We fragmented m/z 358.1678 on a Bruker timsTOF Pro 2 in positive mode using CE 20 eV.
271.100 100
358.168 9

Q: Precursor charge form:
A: [M+H]+
Q: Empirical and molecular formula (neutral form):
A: C18H20FN5O2
Q: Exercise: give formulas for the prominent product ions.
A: 271.100 C14H12FN4O+
Q: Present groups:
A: tertiary amine; benzene ring; morpholine; pyrimidine; aryl fluoride
Q: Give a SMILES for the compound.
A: n1oc2ncnc(NCC(c3ccc(F)cc3)N3CCOCC3)c2c1C
